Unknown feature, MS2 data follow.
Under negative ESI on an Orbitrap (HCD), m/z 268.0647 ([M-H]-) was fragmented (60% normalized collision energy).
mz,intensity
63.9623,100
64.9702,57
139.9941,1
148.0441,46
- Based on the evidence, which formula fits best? C12H15NO4S
- Assigned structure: C1CCCN(S(=O)(=O)c2cccc(C(=O)O)c2)C1
